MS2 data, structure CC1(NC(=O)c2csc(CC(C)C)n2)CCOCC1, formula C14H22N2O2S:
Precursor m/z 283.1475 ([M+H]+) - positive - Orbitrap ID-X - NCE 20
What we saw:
99.0803	6 = C6H11O+
185.0743	100 = C8H13N2OS+
186.0585	18
283.1484	2 = C14H23N2O2S+
